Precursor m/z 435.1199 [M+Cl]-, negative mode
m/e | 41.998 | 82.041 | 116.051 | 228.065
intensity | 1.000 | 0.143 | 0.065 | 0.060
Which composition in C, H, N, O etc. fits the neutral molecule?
C21H19F3N4O
Precursor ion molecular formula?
C21H19ClF3N4O-
Exercise: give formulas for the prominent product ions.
116.051 C8H6N-; 82.041 C3H4N3-; 41.998 CNO-
Anything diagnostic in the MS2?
41.998 = cyanate
Which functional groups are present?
amide; benzene ring; trifluoromethyl
Inferred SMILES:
Cc1nc(C(NC(=O)C2CC2c2ccc(C(F)(F)F)cc2)c2ccccc2)n[nH]1
Which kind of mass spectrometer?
Orbitrap ID-X
CE:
NCE 60
